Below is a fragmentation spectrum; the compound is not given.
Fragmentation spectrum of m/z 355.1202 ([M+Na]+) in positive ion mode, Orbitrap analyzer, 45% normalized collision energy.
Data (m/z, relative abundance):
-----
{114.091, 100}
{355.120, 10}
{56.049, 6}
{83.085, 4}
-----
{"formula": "C16H20N4O2S", "rdbe": "9", "smiles": "C1CCC(NC(=O)CSc2nc(=O)n3cccc(C)c3n2)CC1"}
